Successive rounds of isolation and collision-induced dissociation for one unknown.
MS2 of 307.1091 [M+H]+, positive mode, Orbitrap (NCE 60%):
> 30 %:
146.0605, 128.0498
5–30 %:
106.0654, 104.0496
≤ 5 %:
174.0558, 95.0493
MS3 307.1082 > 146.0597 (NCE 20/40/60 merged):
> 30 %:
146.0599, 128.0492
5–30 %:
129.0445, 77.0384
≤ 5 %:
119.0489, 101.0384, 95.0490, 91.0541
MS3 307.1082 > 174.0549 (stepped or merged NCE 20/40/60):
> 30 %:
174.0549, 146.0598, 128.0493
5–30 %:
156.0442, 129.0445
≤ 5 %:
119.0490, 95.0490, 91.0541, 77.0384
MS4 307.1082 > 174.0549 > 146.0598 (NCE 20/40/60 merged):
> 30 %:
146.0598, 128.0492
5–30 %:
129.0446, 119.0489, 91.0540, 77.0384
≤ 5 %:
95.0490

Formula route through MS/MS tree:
C18H15N2O3+ -(C9H7NO2)-> C9H8NO+
C18H15N2O3+ -(C8H7NO)-> C10H8NO2+ -(CO)-> C9H8NO+
- What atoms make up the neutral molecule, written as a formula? C18H14N2O3
- Substance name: 2-oxo-2-(phenylamino)ethyl quinoline-2-carboxylate
- What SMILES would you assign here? c12ccccc1nc(C(=O)OCC(=O)Nc1ccccc1)cc2
